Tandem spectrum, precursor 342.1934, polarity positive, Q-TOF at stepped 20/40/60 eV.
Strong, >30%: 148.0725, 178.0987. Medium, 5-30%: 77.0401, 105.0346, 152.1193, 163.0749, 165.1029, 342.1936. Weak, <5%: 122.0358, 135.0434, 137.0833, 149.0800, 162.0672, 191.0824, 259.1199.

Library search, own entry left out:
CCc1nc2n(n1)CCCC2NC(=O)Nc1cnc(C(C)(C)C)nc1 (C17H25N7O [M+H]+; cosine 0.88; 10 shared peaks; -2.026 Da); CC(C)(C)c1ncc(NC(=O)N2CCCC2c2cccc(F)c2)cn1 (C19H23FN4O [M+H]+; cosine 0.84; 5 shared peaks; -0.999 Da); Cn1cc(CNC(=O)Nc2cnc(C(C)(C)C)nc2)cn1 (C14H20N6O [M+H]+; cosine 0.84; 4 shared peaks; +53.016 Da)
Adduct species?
[M+H]+
Assigned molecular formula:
C18H23N5O2
Key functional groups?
amide, urea, benzene ring, pyrimidine
Structure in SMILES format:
CC(C)(C)c1ncc(NC(=O)NCCNC(=O)c2ccccc2)cn1
